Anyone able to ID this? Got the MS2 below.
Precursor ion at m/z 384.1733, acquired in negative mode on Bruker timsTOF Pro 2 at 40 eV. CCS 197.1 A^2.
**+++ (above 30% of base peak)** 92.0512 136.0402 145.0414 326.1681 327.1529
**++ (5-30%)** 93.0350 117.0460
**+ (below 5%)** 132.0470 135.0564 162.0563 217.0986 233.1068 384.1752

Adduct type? [M-H]-
Write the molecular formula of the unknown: C21H24FN3O3
Annotation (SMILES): NC(=O)COc1ccccc1C(=O)NC1CCN(Cc2ccc(F)cc2)CC1
